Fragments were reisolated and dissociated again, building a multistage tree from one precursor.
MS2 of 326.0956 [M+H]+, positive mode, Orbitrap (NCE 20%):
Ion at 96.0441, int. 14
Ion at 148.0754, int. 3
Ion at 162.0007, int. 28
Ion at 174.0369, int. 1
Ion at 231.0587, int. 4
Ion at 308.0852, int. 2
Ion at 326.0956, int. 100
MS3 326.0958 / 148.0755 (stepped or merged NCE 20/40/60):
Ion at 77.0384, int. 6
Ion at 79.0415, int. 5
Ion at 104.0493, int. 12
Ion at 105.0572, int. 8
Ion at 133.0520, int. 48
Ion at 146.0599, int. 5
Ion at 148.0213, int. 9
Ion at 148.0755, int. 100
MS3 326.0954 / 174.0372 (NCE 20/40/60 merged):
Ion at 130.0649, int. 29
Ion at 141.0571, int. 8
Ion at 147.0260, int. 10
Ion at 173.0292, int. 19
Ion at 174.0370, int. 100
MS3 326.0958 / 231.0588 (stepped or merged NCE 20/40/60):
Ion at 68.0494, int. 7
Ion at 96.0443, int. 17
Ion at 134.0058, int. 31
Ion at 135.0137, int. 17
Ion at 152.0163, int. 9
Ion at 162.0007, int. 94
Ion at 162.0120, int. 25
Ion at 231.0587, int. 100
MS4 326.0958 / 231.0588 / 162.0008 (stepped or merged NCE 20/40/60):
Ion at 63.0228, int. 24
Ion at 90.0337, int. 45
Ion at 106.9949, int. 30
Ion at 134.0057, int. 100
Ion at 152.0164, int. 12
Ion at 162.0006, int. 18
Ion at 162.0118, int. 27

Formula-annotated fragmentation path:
C17H16N3O2S+, minus C8H6N2OS gives C9H10NO+
C17H16N3O2S+, minus C5H5NO gives C12H11N2OS+, minus C4H7N gives C8H4NOS+
Q: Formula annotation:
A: C17H15N3O2S
Q: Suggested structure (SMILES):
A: O=C(c1ccc2ncsc2c1)N1CC(COc2cccnc2)C1
